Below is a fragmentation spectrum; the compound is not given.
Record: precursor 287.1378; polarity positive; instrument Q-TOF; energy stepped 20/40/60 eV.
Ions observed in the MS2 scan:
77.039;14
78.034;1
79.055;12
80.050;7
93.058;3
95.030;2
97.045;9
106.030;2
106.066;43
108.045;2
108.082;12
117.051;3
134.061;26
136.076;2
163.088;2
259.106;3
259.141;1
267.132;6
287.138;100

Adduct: [M+H]+. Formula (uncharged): C14H17F3N2O. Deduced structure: N(CC1(C(F)(F)F)CCC1)C(=O)c1[nH]ccc1C1CC1.
